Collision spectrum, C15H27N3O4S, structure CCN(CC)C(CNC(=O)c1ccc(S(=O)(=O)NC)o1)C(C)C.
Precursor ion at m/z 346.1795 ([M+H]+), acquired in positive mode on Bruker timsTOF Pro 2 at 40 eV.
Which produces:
# Big peaks (30-100%)
188.0021 [C6H6NO4S+]
# Mid-size peaks (5-30%)
124.0398 [C6H6NO2+] / 173.9864 [C5H4NO4S+] / 189.9991 / 205.0287
# Small peaks (0-5%)
68.0496 [C4H6N+] / 69.0701 [C5H9+] / 74.0965 [C4H12N+] / 86.0967 [C5H12N+] / 96.0445 [C5H6NO+] / 98.0241 / 217.0287
Ion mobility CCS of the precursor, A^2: 187.2
